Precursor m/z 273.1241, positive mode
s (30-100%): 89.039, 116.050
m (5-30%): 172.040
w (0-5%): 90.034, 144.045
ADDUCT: [M+H]+
NEUTRAL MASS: 272.1161
CANDIDATE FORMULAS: C10H19F3N2OS (-0.7 ppm), C12H17FN2O4 (-1.5 ppm), C15H16N2O3 (+2.7 ppm); 27 CHNOPSFCl formulas within 10 ppm
FORMULA: C15H16N2O3
PRECURSOR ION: C15H17N2O3+
SMILES: COCC1CCN1C(=O)c1cccc2ccc(O)nc12
INSTRUMENT: Bruker timsTOF Pro 2
COLLISION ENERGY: 60 eV
CCS: 159.1
